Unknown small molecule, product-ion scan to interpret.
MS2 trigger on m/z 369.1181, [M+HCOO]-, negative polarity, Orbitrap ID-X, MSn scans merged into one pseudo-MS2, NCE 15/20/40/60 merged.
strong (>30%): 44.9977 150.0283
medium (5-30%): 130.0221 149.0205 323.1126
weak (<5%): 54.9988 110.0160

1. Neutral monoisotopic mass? 324.1198
2. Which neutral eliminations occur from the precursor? CH2O2 (formic acid from the adduct) to 323.1126
3. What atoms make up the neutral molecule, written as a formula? C15H15F3N4O
4. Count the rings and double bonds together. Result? 9
5. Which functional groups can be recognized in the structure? amide, benzene ring, pyrazole, trifluoromethyl
6. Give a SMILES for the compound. Nc1cn(Cc2ccc(C(=O)NC3CC3)cc2)nc1C(F)(F)F
